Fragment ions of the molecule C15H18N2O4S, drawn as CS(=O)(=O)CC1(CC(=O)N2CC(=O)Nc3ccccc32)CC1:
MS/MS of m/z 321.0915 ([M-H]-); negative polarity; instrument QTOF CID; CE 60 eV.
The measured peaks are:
[117.045]=999[C7H5N2-] [145.041]=642[C8H5N2O-] [147.055]=54[C8H7N2O-]
[171.056]=21[C10H7N2O-]
